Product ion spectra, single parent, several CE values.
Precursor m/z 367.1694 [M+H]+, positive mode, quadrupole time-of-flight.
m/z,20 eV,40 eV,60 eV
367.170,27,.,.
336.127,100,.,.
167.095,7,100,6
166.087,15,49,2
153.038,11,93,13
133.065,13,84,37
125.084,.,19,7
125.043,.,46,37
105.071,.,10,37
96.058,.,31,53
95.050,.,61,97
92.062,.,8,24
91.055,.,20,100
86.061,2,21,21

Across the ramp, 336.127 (C17H22NO4S+) is the base peak at the low end and 91.055 (C7H7+) at the high end.
What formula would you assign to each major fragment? 336.127 C17H22NO4S+, 167.095 C9H13NO2+, 166.087 C9H12NO2+, 153.038 C8H9OS+, 125.084 C7H11NO+, 125.043 C7H9S+, 105.071 C8H9+, 96.058 C6H8O+. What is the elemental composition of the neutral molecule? C18H26N2O4S. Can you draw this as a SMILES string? CNC(=O)CCNC(=O)C1(S(=O)(=O)c2cc(C)ccc2C)CCCC1.
